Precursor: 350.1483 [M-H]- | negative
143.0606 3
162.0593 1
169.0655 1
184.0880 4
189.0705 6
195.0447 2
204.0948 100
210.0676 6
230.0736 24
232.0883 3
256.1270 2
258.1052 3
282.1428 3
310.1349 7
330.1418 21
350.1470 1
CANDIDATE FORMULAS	C17H31Cl2NS (+0.4 ppm), C18H20F3N3O (-0.8 ppm), C16H25N5S2 (+1.2 ppm), C13H23F2N5O2S (+4.3 ppm), C14H26ClF4NO2 (-9.2 ppm); 50 CHNOPSFCl formulas within 10 ppm
FORMULA	C18H20F3N3O
FRAGMENTS	330.1418 C18H18F2N3O-; 310.1349 C18H17FN3O-; 230.0736 C12H9FN3O-; 210.0676 C12H8N3O-; 204.0948 C11H11FN3-
SMILES	Cc1cc(C)n(-c2ccc(NC(=O)C3CCC(F)(F)CC3)cc2F)n1
NAME	N-[4-(3,5-dimethyl-1H-pyrazol-1-yl)-3-fluorophenyl]-4,4-difluorocyclohexane-1-carboxamide
INSTRUMENT	Bruker timsTOF Pro 2
COLLISION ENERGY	40 eV
CCS	199.7
